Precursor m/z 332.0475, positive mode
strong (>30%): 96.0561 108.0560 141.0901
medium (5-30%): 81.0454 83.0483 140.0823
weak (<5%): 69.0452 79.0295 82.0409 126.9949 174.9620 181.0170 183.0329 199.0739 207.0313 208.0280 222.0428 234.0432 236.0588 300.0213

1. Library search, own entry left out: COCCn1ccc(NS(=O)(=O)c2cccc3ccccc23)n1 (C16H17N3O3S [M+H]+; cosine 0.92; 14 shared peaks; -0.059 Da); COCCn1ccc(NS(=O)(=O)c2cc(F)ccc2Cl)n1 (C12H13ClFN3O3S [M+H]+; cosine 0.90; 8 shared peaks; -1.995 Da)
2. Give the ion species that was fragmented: [M+H]+
3. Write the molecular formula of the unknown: C12H14ClN3O4S
4. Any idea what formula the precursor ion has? C12H15ClN3O4S+
5. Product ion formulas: 108.0560 C5H6N3+, 96.0561 C4H6N3+, 81.0454 C4H5N2+
6. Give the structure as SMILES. COCCn1ccc(NS(=O)(=O)c2ccc(Cl)c(O)c2)n1
7. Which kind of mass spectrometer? Bruker timsTOF Pro 2
8. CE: 40 eV
